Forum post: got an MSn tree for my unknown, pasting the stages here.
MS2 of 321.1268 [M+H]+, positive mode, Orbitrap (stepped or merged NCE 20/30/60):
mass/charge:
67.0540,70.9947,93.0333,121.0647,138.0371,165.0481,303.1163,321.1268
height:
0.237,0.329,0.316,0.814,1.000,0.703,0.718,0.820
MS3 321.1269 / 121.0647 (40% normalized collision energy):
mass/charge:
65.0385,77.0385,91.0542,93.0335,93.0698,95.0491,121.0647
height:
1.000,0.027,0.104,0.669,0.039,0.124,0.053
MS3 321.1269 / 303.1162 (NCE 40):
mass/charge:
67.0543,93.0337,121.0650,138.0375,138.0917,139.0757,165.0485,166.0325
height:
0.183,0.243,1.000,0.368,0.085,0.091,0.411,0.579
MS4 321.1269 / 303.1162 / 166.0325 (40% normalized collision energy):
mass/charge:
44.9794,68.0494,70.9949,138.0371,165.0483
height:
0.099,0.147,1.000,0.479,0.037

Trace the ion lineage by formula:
C16H21N2O3S+, minus C8H12N2O2S gives C8H9O+
C16H21N2O3S+, minus H2O gives C16H19N2O2S+, minus C8H11NO gives C8H8NOS+
Composition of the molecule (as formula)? C16H20N2O3S
Structural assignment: O=C(Cc1csc(C2CC2)n1)NC1C2CCC(C2)C1C(=O)O
